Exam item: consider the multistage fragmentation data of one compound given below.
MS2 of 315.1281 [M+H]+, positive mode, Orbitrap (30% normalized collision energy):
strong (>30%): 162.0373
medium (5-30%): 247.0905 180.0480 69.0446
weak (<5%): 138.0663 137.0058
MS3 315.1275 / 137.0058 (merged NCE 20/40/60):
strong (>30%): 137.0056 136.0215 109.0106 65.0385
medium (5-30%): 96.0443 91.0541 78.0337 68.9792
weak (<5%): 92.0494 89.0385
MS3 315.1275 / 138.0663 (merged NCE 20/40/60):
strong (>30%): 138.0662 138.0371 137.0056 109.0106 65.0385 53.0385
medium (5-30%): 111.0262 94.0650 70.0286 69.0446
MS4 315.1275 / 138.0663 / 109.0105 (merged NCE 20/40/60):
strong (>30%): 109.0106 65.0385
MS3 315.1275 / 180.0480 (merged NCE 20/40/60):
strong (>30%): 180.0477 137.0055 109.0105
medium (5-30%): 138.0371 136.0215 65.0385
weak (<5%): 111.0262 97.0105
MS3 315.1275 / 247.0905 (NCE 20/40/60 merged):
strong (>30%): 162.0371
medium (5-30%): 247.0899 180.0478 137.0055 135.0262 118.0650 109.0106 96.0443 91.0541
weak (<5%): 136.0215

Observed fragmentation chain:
C16H19N4OS+, minus C9H14N4 gives C7H5OS+
C16H19N4OS+, minus C10H11NS gives C6H8N3O+
C16H19N4OS+, minus C7H9N3 gives C9H10NOS+
C16H19N4OS+, minus C3H4N2 gives C13H15N2OS+
formula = C16H18N4OS
smiles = O=C(CC(c1ccsc1)n1cccc1)NCCn1ccnc1
name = EiM08-39310
